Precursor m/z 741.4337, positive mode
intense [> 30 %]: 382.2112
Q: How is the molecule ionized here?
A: [2M+Na]+
Q: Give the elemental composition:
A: C20H29N3O3
Q: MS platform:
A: Bruker timsTOF Pro 2
Q: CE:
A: 20/40/60 eV combined
Q: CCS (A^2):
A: 270.3
